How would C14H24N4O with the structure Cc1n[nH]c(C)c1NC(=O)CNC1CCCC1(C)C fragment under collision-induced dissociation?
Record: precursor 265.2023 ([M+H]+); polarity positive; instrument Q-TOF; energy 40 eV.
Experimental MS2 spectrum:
strong (>30%): 95.061 [C5H7N2+] 112.087 [C5H10N3+]
medium (5-30%): 97.102 [C7H13+] 124.087 [C6H10N3+]
weak (<5%): 122.072 [C6H8N3+] 126.129 [C8H16N+] 169.110 [C7H13N4O+]
